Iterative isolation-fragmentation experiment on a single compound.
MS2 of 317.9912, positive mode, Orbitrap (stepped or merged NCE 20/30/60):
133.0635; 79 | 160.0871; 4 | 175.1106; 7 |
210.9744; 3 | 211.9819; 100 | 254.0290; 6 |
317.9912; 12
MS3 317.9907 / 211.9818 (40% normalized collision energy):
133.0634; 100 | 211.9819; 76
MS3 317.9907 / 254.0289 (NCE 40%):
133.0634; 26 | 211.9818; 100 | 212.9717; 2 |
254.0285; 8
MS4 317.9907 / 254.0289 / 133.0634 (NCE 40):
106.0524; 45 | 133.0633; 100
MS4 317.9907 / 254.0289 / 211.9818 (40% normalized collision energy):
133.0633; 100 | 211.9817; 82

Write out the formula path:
C10H13BrN3O2S+, minus C3H6O2S gives C7H7BrN3+
- Which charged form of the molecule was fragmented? [M+H]+
- Identify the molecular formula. C10H12BrN3O2S
- Assigned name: 6-bromo-1-(isopropylsulfonyl)-1H-benzimidazol-2-amine
- Write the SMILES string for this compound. S(=O)(=O)(C(C)C)n1c(N)nc2ccc(Br)cc21
